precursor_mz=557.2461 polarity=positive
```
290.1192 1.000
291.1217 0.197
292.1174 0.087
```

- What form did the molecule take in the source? [2M+Na]+
- So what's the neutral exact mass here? 267.1293
- Top-ranked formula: C14H21NO2S
- MS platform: Bruker timsTOF Pro 2
- Collision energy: stepped 20/40/60 eV
- Collision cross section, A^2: 247.0
